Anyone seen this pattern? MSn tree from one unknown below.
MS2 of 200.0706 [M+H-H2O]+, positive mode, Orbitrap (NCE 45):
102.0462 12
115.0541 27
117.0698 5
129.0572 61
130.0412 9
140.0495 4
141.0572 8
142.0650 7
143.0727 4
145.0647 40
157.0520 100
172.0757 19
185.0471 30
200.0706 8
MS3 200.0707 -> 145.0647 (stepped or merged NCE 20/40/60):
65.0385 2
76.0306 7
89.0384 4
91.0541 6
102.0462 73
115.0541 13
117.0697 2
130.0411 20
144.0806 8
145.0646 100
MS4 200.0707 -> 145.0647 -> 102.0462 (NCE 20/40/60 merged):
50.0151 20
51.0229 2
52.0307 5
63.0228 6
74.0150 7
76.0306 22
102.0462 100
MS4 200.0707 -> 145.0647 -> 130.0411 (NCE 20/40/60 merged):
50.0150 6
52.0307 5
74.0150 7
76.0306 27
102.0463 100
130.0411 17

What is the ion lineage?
C12H10NO2+ -(C2HNO)-> C10H9O+ -(C2H3O)-> C8H6+
C12H10NO2+ -(C2HNO)-> C10H9O+ -(CH3)-> C9H6O+
Empirical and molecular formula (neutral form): C12H11NO3. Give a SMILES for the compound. COc1cccc(-c2c[nH]cc2C(=O)O)c1.
